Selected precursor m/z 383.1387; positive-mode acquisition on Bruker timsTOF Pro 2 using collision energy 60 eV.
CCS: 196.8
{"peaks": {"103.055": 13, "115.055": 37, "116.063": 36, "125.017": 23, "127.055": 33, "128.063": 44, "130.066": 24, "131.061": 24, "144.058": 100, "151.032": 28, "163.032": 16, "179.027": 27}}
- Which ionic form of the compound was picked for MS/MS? [M+H]+
- Uncharged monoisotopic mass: 382.1309
- What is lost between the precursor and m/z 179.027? C9H12N6
- Which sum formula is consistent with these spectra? C19H19ClN6O
- IHD? 13
- Candidate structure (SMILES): O=C(NCc1nnnn1-c1ccccc1)C1CNCC1c1ccc(Cl)cc1
